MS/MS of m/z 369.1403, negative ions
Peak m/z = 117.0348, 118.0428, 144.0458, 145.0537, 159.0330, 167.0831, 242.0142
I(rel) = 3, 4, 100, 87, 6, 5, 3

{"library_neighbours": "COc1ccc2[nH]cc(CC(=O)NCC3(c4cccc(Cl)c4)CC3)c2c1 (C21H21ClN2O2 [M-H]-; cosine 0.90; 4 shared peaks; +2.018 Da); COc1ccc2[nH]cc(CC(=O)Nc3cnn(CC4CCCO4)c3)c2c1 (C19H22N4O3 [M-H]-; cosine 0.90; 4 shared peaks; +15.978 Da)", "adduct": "[M-H]-", "formula": "C19H22N4O2S", "fragments": "145.0537 C9H7NO-; 144.0458 C9H6NO-; 117.0348 C8H5O-", "smiles": "COc1ccc2[nH]cc(CC(=O)NC3CCN(c4nccs4)CC3)c2c1", "instrument": "Orbitrap ID-X", "collision_energy": "NCE 60"}
